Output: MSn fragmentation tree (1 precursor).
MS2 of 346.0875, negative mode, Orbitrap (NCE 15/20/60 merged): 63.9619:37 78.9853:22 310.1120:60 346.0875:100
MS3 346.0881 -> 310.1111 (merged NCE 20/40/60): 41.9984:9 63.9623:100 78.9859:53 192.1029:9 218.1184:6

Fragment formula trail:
C15H21ClNO4S- -(ClH)-> C15H20NO4S-
Q: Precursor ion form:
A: [M+Cl]-
Q: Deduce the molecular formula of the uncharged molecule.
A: C15H21NO4S
Q: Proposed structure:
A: CCCCOc1ccc(C(=O)NC2CCS(=O)(=O)C2)cc1
